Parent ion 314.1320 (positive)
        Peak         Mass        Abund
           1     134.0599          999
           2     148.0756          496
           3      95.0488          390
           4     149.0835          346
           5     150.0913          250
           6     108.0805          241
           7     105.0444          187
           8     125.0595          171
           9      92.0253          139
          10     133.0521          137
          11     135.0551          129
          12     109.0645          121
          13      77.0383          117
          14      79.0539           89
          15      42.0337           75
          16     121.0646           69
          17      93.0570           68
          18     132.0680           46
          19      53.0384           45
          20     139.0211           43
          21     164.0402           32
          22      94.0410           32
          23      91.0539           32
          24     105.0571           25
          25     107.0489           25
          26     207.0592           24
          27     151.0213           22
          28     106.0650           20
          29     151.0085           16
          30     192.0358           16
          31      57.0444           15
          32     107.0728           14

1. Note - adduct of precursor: [M+H]+
2. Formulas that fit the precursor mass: C17H19N3OS (-0.5 ppm), C11H18F3N3O4 (-0.7 ppm), C12H22F2NO4P (-2.3 ppm), C13H22ClF2NO3 (-2.9 ppm), C18H20NO2P (+5.0 ppm); 16 CHNOPSFCl formulas within 5 ppm
3. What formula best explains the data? C17H19N3OS
4. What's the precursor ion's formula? C17H20N3OS+
5. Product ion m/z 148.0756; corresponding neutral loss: C8H10N2S
6. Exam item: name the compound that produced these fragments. (2E)-2-[1-(4-methoxyphenyl)ethylidene]-N-(3-methylphenyl)hydrazinecarbothioamide
7. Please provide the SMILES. COc1ccc(C(C)=NNC(=S)Nc2cccc(C)c2)cc1
8. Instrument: Orbitrap ID-X
9. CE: NCE 60
